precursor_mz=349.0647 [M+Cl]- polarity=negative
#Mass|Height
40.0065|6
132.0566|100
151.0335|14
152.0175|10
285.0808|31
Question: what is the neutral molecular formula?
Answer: C14H14N6OS
Question: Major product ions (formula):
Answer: 152.0175 C7H6NOS-
Question: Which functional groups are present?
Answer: amide, pyridine, thiophene
Question: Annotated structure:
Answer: Cc1sc(-n2cnnn2)c(C(=O)NCc2ccccn2)c1C
Question: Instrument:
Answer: Orbitrap ID-X, MSn scans merged into one pseudo-MS2
Question: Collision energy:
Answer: NCE 15/20/40/60 merged
